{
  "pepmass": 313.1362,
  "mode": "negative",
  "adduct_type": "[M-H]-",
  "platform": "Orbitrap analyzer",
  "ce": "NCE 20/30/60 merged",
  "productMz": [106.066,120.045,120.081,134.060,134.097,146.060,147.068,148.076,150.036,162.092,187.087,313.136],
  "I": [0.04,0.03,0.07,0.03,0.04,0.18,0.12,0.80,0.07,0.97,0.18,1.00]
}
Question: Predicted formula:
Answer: C18H19FN2O2
Question: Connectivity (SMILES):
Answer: O=C(COc1ccnc2c1CCCC2)NCc1ccccc1F
